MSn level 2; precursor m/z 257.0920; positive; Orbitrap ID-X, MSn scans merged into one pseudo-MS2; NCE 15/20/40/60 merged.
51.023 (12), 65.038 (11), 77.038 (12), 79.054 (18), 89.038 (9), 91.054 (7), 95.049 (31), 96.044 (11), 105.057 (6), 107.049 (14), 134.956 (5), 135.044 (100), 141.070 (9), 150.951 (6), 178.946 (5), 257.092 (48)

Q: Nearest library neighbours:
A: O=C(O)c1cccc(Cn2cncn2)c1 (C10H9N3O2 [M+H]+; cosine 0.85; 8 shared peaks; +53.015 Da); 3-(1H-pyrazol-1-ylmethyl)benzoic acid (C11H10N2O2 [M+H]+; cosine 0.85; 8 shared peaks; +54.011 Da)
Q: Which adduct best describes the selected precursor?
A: [M+H]+
Q: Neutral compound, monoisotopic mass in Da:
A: 256.0848
Q: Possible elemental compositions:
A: C14H12N2O3 (-0.3 ppm), C6H14ClFN6O2 (-1.4 ppm), C7H12N8OS (-2.9 ppm), C9H15F3N2OS (-3.9 ppm), C9H12F4N2O2 (+4.8 ppm); 14 CHNOPSFCl formulas within 5 ppm
Q: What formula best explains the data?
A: C14H12N2O3
Q: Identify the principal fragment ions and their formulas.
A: 135.044 C8H7O2+; 95.049 C6H7O+; 79.054 C6H7+
Q: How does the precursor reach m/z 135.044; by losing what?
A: C6H6N2O
Q: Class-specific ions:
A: 91.054 = benzyl/tropylium, 77.038 = phenyl
Q: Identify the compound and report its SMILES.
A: O=C(O)c1cccc(CNC(=O)c2ccccn2)c1
Q: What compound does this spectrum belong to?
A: 3-{[(pyridin-2-yl)formamido]methyl}benzoic acid
